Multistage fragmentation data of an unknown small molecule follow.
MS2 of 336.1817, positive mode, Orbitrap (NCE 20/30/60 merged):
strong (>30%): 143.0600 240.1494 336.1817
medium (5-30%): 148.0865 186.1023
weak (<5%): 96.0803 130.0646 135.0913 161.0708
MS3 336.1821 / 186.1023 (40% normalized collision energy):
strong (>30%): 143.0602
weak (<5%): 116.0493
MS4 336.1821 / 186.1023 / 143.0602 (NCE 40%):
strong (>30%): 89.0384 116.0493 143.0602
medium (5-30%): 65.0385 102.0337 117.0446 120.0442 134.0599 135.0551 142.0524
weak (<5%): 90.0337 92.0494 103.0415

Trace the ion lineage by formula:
C19H22N5O+, minus C8H10N2O gives C11H12N3+, minus C2H5N gives C9H7N2+
{"adduct": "[M+H]+", "formula": "C19H21N5O", "smiles": "c1cnc(OCC2CCCN(Cc3ccc4nccnc4c3)C2)cn1"}
